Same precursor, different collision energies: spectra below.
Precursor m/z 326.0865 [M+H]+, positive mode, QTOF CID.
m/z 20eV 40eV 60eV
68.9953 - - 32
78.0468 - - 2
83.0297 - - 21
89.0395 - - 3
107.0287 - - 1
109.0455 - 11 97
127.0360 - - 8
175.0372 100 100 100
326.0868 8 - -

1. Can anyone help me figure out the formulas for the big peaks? 175.0372 C8H6F3O+; 68.9953 CF3+
2. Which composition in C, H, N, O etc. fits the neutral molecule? C13H10F3N5O2
3. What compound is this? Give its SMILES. Cn1ncc2c(=O)n(Cc3ccc(OC(F)(F)F)cc3)nnc21
